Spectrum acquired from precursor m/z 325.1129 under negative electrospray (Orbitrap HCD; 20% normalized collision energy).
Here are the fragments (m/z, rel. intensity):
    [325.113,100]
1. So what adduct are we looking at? [M-H]-
2. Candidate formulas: C17H18N4OS (+0.1 ppm), C17H24ClO2P (-0.2 ppm), C13H21ClF2N2O3 (-2.1 ppm); 27 CHNOPSFCl formulas within 5 ppm
3. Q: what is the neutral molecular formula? C17H18N4OS
